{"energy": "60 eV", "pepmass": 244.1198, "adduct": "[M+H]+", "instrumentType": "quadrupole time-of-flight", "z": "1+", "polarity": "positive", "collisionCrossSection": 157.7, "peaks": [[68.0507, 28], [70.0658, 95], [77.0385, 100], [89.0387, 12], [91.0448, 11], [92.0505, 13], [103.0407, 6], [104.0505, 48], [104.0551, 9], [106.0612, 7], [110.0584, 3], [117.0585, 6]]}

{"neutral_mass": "243.1120", "precursor_ion": "C12H14N5O+", "fragments": "77.0385 C6H5+, 70.0658 C4H8N+, 68.0507 C4H6N+", "diagnostic_ions": "77.0385 = phenyl", "formula": "C12H13N5O", "rdbe": "9", "groups": "amide; benzene ring", "smiles": "O=C(Cn1nnc(-c2ccccc2)n1)NC1CC1"}
